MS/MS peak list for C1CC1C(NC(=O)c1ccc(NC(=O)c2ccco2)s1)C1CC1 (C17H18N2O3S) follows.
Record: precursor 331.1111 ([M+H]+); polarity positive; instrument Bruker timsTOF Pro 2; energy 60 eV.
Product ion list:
65.039:6 67.055:18 77.039:9 79.055:5 80.062:4 91.055:6 93.070:8 95.013:100 95.086:9
CCS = 180.2
